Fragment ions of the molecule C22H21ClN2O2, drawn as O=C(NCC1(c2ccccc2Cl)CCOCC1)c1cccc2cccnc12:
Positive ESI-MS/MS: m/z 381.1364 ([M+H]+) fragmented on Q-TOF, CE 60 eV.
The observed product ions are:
77.039 3 (C6H5+), 101.039 9 (C8H5+), 125.016 14 (C7H6Cl+), 128.050 100 (C9H6N+), 155.061 11 (C10H7N2+), 156.045 70 (C10H6NO+)
CCS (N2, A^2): 190.0
